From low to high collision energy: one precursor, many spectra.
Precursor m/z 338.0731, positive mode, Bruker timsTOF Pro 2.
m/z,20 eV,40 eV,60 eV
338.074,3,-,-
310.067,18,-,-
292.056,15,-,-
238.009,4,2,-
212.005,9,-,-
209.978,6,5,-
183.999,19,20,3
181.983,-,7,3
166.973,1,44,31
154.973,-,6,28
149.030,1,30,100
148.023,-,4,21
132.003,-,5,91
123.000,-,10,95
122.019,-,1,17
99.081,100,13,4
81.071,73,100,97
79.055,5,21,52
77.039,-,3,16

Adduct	[M+H]+
Fragments	99.081 C6H11O+; 81.071 C6H9+; 79.055 C6H7+; 77.039 C6H5+
Formula	C15H16ClN3O2S
Name	N-[3-(5-chloro-1,2,3-thiadiazol-4-yl)phenyl]-5-ethyloxolane-2-carboxamide
Smiles	C(=O)(Nc1cccc(-c2nnsc2Cl)c1)C1CCC(CC)O1
